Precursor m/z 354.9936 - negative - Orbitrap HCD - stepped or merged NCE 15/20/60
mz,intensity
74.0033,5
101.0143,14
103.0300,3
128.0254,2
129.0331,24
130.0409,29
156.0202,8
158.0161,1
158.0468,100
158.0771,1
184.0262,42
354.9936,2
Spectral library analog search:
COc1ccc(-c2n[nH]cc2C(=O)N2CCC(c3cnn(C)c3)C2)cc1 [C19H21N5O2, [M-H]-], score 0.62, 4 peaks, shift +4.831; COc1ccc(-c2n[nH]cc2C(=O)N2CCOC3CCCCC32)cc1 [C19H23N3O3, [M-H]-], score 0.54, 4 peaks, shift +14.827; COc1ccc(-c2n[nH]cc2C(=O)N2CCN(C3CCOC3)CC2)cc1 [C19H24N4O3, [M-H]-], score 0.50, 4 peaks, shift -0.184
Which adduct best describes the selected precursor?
[M-H]-
Candidate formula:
C14H9BrN6O
Fragment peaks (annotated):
184.0262 C8H2N5O-, 158.0468 C7H4N5-, 103.0300 C6H3N2-, 101.0143 C6HN2-
Which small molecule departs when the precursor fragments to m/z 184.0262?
C6H6BrN
What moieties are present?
nitrile, urea, benzene ring, aryl bromide
Write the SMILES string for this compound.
N#Cc1ccc(NC(=O)Nc2ccccc2Br)c2n[nH]nc12
